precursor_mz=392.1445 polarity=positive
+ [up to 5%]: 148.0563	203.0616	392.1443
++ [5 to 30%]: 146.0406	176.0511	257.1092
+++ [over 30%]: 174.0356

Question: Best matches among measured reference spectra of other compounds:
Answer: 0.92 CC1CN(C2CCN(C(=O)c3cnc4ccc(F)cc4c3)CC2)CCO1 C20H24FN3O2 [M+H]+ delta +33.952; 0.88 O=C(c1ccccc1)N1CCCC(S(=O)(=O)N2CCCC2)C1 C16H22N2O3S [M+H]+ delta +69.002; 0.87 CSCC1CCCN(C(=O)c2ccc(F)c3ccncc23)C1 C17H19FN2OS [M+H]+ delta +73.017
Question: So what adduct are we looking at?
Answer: [M+H]+
Question: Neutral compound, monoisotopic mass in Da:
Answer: 391.1366
Question: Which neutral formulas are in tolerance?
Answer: C19H22FN3O3S (+1.6 ppm), C16H21ClF3N5O (-3.7 ppm), C16H26FN3O3S2 (-7.0 ppm), C19H19F2N3O4 (+7.3 ppm), C15H26Cl2F3N3O (-8.4 ppm); 123 CHNOPSFCl formulas within 10 ppm
Question: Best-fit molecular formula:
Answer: C19H22FN3O3S
Question: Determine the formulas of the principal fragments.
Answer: 257.1092 C15H14FN2O+; 176.0511 C10H7FNO+; 174.0356 C10H5FNO+; 146.0406 C9H5FN+
Question: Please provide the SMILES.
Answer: O=C(c1cnc2ccc(F)cc2c1)N1CCC(N2CCS(=O)(=O)CC2)CC1
Question: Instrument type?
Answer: Bruker timsTOF Pro 2
Question: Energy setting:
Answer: 40 eV
Question: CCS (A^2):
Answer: 186.2
